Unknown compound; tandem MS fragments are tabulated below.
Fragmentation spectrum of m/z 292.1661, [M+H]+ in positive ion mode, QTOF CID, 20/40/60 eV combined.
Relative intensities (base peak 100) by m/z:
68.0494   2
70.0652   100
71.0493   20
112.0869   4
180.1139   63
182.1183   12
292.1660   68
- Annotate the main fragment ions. 182.1183 C10H16NO2+; 180.1139 C9H14N3O+; 112.0869 C5H10N3+; 71.0493 C4H7O+; 70.0652 C4H8N+
- The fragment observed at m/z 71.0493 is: C4H7O+
- From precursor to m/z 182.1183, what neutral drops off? C5H6N2O
- Neutral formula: C15H21N3O3
- What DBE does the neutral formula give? 7
- What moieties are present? amide; pyrrolidine
- What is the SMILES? O=C(CC1CCCO1)N1CCCC1c1noc(C2CC2)n1
